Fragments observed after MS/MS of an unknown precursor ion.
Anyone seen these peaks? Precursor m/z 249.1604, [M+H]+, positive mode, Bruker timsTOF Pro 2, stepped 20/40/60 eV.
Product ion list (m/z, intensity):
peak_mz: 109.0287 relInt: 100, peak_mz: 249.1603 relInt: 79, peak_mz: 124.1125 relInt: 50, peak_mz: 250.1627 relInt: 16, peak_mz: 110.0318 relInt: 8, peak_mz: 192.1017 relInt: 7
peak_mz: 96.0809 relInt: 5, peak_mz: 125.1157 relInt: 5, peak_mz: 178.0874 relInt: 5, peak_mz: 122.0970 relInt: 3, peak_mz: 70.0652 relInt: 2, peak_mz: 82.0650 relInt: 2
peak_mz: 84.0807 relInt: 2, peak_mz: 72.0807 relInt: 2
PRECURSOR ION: C14H21N2O2+
FORMULA: C14H20N2O2
NAME: N-(1-cyclopropylpiperidin-4-yl)-2-methylfuran-3-carboxamide
SMILES: Cc1occc1C(=O)NC1CCN(C2CC2)CC1
